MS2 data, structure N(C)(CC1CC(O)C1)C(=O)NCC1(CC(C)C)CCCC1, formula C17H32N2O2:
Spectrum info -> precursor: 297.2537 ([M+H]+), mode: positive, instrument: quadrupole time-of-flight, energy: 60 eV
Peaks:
<peaks>
> 65.039	257 (C5H5+)
> 67.055	1000 (C5H7+)
> 68.050	279 (C4H6N+)
> 69.071	78 (C5H9+)
> 70.065	56 (C4H8N+)
> 82.066	168 (C5H8N+)
> 83.073	230 (C5H9N+)
> 83.086	153 (C6H11+)
> 96.081	88 (C6H10N+)
> 97.100	29 (C7H13+)
> 98.097	397 (C6H12N+)
> 116.108	80 (C6H14NO+)
</peaks>
